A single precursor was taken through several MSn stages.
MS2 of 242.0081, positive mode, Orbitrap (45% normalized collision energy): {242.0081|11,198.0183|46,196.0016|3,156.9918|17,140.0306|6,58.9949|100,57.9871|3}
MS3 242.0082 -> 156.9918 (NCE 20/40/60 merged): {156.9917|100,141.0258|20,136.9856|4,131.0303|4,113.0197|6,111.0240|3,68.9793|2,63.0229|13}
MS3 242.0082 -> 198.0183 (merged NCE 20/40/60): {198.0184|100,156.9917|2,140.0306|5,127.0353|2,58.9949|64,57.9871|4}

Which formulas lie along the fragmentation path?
C10H6F2NO2S+ -(CO2)-> C9H6F2NS+
1. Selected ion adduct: [M+H]+
2. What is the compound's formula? C10H5F2NO2S
3. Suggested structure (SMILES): O=C(O)c1cnc(-c2ccc(F)c(F)c2)s1
